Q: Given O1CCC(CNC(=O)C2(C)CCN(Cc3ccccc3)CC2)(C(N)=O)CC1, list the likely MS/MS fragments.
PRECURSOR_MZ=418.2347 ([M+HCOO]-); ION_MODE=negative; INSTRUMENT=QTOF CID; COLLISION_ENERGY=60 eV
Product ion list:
above 30% of base peak: m/z 108.0456 110.0613 126.0556 128.0708
5-30%: m/z 80.0506 98.0615
below 5%: m/z 231.1504 297.1962 354.2188
